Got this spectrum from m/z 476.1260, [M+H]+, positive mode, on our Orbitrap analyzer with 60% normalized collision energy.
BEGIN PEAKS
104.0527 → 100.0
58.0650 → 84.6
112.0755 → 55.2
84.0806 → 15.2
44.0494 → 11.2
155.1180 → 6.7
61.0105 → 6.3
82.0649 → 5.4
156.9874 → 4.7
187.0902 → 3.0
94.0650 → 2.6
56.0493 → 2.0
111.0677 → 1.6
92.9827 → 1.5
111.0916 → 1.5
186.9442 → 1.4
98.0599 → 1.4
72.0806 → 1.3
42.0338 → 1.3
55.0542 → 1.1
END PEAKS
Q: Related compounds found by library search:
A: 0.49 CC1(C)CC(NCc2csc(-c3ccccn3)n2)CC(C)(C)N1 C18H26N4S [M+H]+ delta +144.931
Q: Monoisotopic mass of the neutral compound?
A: 475.1189
Q: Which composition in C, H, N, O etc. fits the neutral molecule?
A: C20H30ClN3O2S3
Q: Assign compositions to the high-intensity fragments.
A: 155.1180 C8H15N2O+; 112.0755 C6H10NO+; 104.0527 C4H10NS+; 84.0806 C5H10N+; 82.0649 C5H8N+; 61.0105 C2H5S+; 58.0650 C3H8N+; 44.0494 C2H6N+
Q: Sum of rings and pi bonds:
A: 7
Q: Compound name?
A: 6H05
Q: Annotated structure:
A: CN(C)CCSSCCNC(=O)C1CCN(C(=O)CSc2ccc(Cl)cc2)CC1
